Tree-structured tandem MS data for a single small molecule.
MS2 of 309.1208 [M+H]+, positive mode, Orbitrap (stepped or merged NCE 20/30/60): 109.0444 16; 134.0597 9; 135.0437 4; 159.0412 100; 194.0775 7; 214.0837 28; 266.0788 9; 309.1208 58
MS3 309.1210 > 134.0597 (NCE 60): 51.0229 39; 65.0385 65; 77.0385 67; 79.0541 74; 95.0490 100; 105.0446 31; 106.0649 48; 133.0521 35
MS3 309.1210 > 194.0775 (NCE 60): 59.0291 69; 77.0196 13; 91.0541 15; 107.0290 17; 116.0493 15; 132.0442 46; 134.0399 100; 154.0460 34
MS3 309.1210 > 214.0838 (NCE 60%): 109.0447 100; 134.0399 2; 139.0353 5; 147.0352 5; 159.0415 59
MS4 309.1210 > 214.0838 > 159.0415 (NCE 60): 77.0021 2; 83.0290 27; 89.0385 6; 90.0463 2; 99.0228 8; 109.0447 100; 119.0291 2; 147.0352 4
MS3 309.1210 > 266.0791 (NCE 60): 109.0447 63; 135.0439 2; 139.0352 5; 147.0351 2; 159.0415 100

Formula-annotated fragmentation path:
C16H16F3N2O+ -(C8H8F3N)-> C8H8NO+
C16H16F3N2O+ -(C5H6FNO)-> C11H10F2N+
C16H16F3N2O+ -(C5H5NO)-> C11H11F3N+ -(C3H5N)-> C8H6F3+
C16H16F3N2O+ -(C2H5N)-> C14H11F3NO+
Formula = C16H15F3N2O
Smiles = c1cccc(CN2CC(Oc3ccncc3)C2)c1C(F)(F)F
